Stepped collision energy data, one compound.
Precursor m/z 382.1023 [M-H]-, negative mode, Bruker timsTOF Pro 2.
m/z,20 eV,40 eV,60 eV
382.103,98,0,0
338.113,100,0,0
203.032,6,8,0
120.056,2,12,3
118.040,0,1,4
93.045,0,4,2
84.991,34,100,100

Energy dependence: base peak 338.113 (C16H15F3N3O2-) at low CE -> 84.991 (CF3O-) at high CE.
Fragments	338.113 C16H15F3N3O2-; 120.056 C6H6N3-; 84.991 CF3O-
Formula	C17H16F3N3O4
Name	5-({2-[3-(trifluoromethoxy)phenyl]morpholin-4-yl}methyl)pyrazine-2-carboxylic acid
Smiles	O=C(O)c1cnc(CN2CCOC(c3cccc(OC(F)(F)F)c3)C2)cn1
